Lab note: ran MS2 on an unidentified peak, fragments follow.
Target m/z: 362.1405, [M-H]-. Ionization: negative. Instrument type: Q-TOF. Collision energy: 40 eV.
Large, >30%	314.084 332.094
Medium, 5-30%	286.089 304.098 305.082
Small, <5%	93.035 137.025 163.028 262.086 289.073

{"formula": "C22H21NO4", "smiles": "COc1cc(C)c(NC(=O)c2cccc(Oc3ccccc3)c2)cc1OC"}
